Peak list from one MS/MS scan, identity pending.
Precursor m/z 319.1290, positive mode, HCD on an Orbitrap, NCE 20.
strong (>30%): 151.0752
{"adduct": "[M+H]+", "formula": "C16H18N2O5", "groups": "amide; methoxy; benzene ring; pyridine", "smiles": "COc1ccc(CNC(=O)c2cc(=O)c(OC)c[nH]2)cc1OC"}
